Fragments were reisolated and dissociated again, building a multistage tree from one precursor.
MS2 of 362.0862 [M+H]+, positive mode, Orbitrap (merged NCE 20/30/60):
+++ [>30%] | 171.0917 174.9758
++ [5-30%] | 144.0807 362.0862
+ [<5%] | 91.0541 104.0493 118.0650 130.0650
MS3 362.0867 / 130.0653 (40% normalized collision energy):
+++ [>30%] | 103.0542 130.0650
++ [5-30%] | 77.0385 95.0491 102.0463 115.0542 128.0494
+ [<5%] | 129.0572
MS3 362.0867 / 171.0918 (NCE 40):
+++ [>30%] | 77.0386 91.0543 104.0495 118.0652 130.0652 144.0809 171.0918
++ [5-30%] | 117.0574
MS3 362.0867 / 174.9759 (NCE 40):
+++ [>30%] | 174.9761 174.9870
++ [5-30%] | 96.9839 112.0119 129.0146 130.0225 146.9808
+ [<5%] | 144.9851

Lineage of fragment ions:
C18H15ClF2N3O+, minus C7H4ClF2NO gives C11H11N2+
C18H15ClF2N3O+, minus C11H13N3 gives C7H2ClF2O+
Composition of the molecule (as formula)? C18H14ClF2N3O. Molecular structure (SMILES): O=C(NCCc1ccn(-c2ccccc2)n1)c1cc(F)c(F)cc1Cl.
